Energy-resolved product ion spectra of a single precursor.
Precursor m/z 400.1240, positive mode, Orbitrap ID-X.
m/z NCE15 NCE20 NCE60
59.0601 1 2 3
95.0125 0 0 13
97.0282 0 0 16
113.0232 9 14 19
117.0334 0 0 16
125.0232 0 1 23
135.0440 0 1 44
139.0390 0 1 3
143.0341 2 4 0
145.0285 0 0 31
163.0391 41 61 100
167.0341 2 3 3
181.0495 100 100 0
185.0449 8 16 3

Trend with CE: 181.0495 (C9H9O4+) dominant early, 163.0391 (C9H7O3+) dominant late.
{"adduct": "[M+NH4]+", "fragments": "185.0449 C8H9O5+; 181.0495 C9H9O4+; 163.0391 C9H7O3+; 145.0285 C9H5O2+; 135.0440 C8H7O2+; 125.0232 C6H5O3+; 117.0334 C8H5O+; 113.0232 C5H5O3+", "formula": "C17H18O10", "class": "Hydroxycinnamic acids and derivatives", "smiles": "O=C(C=Cc1ccc(O)c(O)c1)OC1C(O)C=C(C(=O)O)OC1C(O)CO"}
